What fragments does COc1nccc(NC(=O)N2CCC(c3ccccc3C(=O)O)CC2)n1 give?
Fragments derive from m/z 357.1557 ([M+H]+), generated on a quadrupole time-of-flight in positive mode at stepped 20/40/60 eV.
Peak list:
**Minor (below 5%)** 141.0702,157.0652,159.0811
**Intermediate (5-30%)** 91.0548,108.0562,109.0401,115.0547,117.0704,126.0665,127.0522,129.0696,145.1018,153.0699,171.0809,188.1075
**Dominant (above 30% of base peak)** 128.0623,143.0858,152.0465,206.1183,357.1565
